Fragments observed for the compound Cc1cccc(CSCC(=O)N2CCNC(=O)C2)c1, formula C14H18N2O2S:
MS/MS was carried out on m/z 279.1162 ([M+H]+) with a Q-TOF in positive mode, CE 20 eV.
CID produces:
m/z 101.0713 (0.09) [C4H9N2O+] m/z 105.0703 (1.00) [C8H9+] m/z 140.0168 (0.08) [C6H6NOS+]
m/z 279.1186 (0.02) [C14H19N2O2S+]
Collision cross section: 158.6
